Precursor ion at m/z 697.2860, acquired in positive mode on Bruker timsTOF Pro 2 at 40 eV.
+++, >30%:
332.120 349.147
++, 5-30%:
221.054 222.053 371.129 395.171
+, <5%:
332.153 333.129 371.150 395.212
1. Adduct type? [2M+H]+
2. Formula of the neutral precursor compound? C17H18F2N4O2
3. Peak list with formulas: 349.147 C17H19F2N4O2+; 332.120 C17H16F2N3O2+
4. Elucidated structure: C1CC(NC(=O)c2nn(-c3c(F)cccc3F)cc2C)CC1C(N)=O
5. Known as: rac-N-[(1R,3S)-3-carbamoylcyclopentyl]-1-(2,6-difluorophenyl)-4-methyl-1H-pyrazole-3-carboxamide
